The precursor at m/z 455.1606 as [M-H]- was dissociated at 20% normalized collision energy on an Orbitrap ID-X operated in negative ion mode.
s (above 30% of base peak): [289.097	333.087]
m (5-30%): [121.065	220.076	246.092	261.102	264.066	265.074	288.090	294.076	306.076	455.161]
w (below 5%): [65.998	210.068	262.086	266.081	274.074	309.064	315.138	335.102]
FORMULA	C27H24N2O5
SMILES	Cc1noc(-c2ccc(-c3ccc(CC(=O)O)cc3)cc2)c1NC(=O)OC(C)c1ccccc1
